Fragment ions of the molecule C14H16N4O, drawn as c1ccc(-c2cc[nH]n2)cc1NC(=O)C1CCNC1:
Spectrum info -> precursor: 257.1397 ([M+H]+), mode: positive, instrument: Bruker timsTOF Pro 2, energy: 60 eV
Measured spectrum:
	89.0388 : 47
	92.0496 : 22
	106.0657 : 20
	116.0496 : 100
	131.0606 : 21
	133.0754 : 26
	142.0525 : 23
	143.0606 : 40
